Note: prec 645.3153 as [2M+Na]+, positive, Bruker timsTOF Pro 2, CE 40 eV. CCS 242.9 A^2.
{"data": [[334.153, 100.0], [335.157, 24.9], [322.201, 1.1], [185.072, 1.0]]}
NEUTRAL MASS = 311.1634
PRECURSOR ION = C36H42N6NaO4+
FRAGMENTS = 334.153 C18H21N3NaO2+
FORMULA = C18H21N3O2
RDBE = 10
GROUPS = amide; alcohol; benzene ring; pyrrolidine; pyrazole
NAME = (7-{2-[(1H-pyrazol-1-yl)methyl]benzoyl}-7-azabicyclo[2.2.1]heptan-2-yl)methanol
SMILES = N1(C(=O)c2ccccc2Cn2cccn2)C2CCC1C(CO)C2
